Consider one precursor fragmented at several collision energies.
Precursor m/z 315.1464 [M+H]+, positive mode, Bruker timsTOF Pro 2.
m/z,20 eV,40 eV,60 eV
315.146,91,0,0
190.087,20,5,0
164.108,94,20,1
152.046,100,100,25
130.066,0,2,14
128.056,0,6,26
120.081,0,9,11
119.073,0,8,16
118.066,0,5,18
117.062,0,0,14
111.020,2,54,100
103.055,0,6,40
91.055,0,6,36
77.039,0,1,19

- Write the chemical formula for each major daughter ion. 190.087 C11H12NO2+, 164.108 C10H14NO+, 152.046 C6H6N3O2+, 130.066 C9H8N+, 120.081 C8H10N+, 119.073 C8H9N+, 118.066 C8H8N+, 103.055 C8H7+
- Composition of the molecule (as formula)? C16H18N4O3
- Enter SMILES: COc1cc(NC(=O)N2CCOC(c3ccccc3)C2)ncn1
